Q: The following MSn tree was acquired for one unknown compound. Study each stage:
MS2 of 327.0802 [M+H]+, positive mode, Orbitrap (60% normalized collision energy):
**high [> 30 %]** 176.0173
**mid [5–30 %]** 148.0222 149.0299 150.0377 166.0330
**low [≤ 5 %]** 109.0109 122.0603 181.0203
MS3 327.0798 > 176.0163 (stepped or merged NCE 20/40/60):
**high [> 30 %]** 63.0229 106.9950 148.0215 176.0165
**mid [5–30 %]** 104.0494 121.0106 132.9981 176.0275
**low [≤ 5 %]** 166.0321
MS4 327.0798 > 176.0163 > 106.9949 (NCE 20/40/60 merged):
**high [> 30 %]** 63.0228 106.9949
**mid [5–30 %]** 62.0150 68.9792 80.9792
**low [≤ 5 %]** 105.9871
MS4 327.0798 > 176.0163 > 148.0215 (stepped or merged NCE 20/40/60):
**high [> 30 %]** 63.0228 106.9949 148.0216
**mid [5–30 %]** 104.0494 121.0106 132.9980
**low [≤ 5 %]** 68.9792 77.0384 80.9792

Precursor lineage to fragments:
C17H15N2O3S+ -(C8H9NO2)-> C9H6NOS+ -(CO)-> C8H6NS+
Chemical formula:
C17H14N2O3S
Please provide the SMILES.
O(C)C(=O)c1ccc(NC(=O)c2ccc3nc(C)sc3c2)cc1
